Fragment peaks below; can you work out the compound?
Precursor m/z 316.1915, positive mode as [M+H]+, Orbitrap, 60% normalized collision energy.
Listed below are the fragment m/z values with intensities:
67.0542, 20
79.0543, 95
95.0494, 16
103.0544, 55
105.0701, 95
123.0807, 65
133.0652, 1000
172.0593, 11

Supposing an [M+H]+ ion, M works out to 316.1915 - 1.0073 = 315.1842 Da.
Candidate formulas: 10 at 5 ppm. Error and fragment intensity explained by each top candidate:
C12H25N7OS +0.3 ppm, 99%
C16H26FNO4 -1.2 ppm, 21%
C19H25NO3 +2.5 ppm, 99%
C17H27F2NS +3.2 ppm, 20%
Parsimony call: C19H25NO3 (+2.5 ppm, RDBE 8) beats C12H25N7OS, which covers the fragments equally but needs more heteroatom kinds.
Given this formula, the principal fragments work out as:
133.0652 C9H9O+, loss of C10H17NO2
123.0807 C8H11O+, loss of C11H15NO2
105.0701 C8H9+, loss of C11H17NO3
103.0544 C8H7+, loss of C11H19NO3
79.0543 C6H7+, loss of C13H19NO3
Likely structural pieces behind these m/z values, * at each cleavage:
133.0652 *C(=O)c1ccc(CC)cc1
105.0701 *c1ccc(CC)cc1
103.0544 *c1ccc(CC)cc1
79.0543 *C1=CCCCC1
It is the C19H25NO3 compound drawn as CCc1ccc(C(=O)OCC(=O)NCCC2=CCCCC2)cc1.
